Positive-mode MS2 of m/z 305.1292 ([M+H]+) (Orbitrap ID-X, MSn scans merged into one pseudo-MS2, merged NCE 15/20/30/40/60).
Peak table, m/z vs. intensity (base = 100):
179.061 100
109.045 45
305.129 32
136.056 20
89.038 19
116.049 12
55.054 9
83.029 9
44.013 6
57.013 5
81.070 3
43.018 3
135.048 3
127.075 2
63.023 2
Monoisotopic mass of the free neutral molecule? 304.1223. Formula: C16H17FN2O3. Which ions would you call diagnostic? 109.045 = fluorobenzyl. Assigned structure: CC1CC(C(=O)Nc2nc(-c3ccccc3F)co2)CCO1.
